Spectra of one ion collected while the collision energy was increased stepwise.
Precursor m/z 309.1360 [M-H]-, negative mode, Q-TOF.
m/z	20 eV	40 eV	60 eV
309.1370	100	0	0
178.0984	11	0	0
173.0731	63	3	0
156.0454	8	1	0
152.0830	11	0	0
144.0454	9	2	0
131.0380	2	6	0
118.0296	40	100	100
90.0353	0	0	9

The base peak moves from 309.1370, C17H17N4O2-, at the lowest energy to 118.0296, C7H4NO-, at the highest.
1. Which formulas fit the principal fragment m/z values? 178.0984 C9H12N3O-; 173.0731 C10H9N2O-; 152.0830 C7H10N3O-; 118.0296 C7H4NO-
2. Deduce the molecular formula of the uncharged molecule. C17H18N4O2
3. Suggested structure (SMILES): Cc1n[nH]c(C)c1CC(=O)N1CC(Oc2ccc(C#N)cc2)C1
